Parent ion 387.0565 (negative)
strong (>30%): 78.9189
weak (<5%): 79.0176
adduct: [M+HCOO]-
formula: C14H19BrN2O3
precursor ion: C15H20BrN2O5-
fragments: 78.9189 Br-
groups: amide; alcohol; methoxy; secondary amine; benzene ring; pyrrolidine; aryl bromide
smiles: COc1ccc(C(C)NC(=O)C2CC(O)CN2)cc1Br
instrument: Bruker timsTOF Pro 2
collision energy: 60 eV
ccs: 185.5
